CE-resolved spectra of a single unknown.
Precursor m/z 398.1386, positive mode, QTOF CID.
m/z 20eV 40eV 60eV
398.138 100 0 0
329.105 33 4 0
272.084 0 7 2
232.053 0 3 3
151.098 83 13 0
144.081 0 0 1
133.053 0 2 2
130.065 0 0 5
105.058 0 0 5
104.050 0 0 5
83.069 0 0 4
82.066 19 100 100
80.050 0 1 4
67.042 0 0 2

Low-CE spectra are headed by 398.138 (C20H21ClN5O2+); high-CE spectra are headed by 82.066 (C5H8N+).
Question: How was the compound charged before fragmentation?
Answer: [M+H]+
Question: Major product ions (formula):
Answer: 329.105 C18H18ClN2O2+; 151.098 C7H11N4+; 82.066 C5H8N+
Question: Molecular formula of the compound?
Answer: C20H20ClN5O2
Question: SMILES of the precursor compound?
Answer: O=C(CN1CCC(n2cncn2)C1)Nc1ccc(Oc2ccccc2Cl)cc1
